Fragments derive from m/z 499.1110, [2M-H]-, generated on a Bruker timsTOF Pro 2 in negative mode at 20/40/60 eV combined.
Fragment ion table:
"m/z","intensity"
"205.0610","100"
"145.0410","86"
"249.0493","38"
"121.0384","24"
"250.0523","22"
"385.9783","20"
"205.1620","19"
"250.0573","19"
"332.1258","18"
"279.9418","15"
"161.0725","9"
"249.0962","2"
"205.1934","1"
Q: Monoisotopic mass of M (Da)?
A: 250.0590
Q: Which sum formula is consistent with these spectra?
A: C11H10N2O5
Q: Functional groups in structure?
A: carboxylic acid; lactone; amide; pyridine
Q: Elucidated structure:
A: O=C1CC(NC(=O)c2ccc(C(=O)O)cn2)CO1
